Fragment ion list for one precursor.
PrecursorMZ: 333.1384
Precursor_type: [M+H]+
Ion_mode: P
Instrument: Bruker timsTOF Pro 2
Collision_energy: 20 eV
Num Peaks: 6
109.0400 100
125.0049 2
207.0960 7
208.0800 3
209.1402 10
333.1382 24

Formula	C16H20N4O2S
Smiles	Cn1cc(C(=O)NC2CCN(C(=O)Cc3cccs3)CC2)cn1
